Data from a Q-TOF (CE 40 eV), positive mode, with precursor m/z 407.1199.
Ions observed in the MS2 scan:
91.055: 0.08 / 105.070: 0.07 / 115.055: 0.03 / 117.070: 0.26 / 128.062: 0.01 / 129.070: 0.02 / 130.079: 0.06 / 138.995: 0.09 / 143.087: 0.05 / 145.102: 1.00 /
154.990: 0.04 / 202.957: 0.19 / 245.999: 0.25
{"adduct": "[M+H]+", "neutral_mass": "406.1118", "precursor_ion": "C20H24ClN2O3S+", "fragments": "245.999 C9H9ClNO3S+, 202.957 C7H4ClO3S+, 145.102 C11H13+, 138.995 C7H4ClO+, 130.079 C10H10+, 117.070 C9H9+, 105.070 C8H9+, 91.055 C7H7+", "diagnostic_ions": "91.055 = benzyl/tropylium", "formula": "C20H23ClN2O3S", "rdbe": "10", "groups": "amide; sulfonamide; benzene ring; aryl chloride", "smiles": "CN(C)S(=O)(=O)c1ccc(Cl)c(C(=O)NCC2CCCc3ccccc32)c1"}
